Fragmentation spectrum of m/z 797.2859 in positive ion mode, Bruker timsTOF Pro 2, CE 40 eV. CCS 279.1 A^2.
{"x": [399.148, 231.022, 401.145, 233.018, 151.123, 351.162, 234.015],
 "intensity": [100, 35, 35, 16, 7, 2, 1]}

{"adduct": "[2M+H]+", "formula": "C22H23ClN2O3", "precursor_ion": "C44H47Cl2N4O6+", "fragments": "231.022 C13H8ClO2+; 151.123 C9H15N2+", "smiles": "O=C(c1ccc(Oc2cccc(Cl)c2)cc1)N1CCC(N2CCCC2=O)CC1", "name": "1-{1-[4-(3-chlorophenoxy)benzoyl]piperidin-4-yl}pyrrolidin-2-one"}
